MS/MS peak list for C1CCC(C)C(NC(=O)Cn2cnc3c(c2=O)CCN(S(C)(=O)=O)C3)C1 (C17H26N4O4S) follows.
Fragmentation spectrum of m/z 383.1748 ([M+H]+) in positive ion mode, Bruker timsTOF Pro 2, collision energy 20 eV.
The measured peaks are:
large (above 30% of base peak): 383.1755, 270.0548 | medium (5-30%): 272.0523, 114.1290 | small (below 5%): 287.0820
